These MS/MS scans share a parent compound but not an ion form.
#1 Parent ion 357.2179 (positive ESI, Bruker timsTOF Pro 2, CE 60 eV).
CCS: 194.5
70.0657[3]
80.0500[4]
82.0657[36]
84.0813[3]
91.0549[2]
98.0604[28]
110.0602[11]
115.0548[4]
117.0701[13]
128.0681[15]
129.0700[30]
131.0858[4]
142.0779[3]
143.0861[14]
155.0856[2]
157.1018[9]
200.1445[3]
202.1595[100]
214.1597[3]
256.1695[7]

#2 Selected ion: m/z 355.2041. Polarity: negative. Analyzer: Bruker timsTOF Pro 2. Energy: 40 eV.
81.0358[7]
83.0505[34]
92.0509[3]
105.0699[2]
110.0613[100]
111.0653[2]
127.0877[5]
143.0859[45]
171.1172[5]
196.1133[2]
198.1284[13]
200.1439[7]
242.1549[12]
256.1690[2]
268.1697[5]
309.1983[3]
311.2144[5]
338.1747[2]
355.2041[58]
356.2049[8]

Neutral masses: 356.2106 from 357.2179 as [M+H]+; 356.2114 from 355.2041 as [M-H]-.
What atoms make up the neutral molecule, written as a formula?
C21H28N2O3
Which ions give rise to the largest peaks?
from the [M-H]- precursor, 242.1549 C16H20NO-; 198.1284 C14H16N-; 143.0859 C11H11-; 110.0613 C6H8NO-; 83.0505 C5H7O-
Resolved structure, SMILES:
O=C(O)C1CCC(C(=O)N2CCC3(CCc4ccccc4C3)CC2)CN1
